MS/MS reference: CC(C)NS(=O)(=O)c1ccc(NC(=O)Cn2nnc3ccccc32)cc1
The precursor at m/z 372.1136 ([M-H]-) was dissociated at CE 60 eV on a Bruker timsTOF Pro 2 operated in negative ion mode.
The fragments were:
63.963 5
77.040 15
90.035 15
118.030 23
118.041 100
133.041 6
159.056 10
197.004 5
CCS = 192.3
